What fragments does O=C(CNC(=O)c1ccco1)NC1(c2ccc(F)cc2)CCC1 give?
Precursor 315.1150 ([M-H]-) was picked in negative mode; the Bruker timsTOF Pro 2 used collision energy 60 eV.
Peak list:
(95.031, 100) C6H4F-
(79.019, 43) C5H3O-
(98.026, 8)
(70.031, 6) C3H4NO-
(67.019, 4) C4H3O-
(136.056, 2) C8H7FN-
(96.045, 2) C5H6NO-
